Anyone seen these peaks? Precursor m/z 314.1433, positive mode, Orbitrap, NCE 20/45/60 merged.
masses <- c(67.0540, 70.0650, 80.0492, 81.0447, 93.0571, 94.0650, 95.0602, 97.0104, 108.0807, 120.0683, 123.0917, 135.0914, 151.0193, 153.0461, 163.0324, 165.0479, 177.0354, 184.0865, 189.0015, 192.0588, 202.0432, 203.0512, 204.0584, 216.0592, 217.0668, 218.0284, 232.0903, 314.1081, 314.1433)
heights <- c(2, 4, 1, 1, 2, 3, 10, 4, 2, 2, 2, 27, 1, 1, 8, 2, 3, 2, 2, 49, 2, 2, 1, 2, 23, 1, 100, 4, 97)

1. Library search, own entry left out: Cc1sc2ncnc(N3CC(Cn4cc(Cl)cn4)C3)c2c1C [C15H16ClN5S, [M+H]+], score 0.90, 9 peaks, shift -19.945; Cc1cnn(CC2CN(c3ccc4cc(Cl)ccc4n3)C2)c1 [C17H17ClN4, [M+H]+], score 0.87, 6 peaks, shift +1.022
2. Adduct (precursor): [M+H]+
3. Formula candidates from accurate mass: C16H19N5S (-0.3 ppm), C13H20FN5OS (-3.9 ppm), C18H20ClN3 (+4.6 ppm); 17 CHNOPSFCl formulas within 5 ppm
4. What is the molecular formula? C16H19N5S
5. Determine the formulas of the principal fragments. 232.0903 C12H14N3S+, 192.0588 C9H10N3S+, 135.0914 C8H11N2+
6. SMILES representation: CCc1cc2c(N3CC(Cn4cc(C)cn4)C3)ncnc2s1
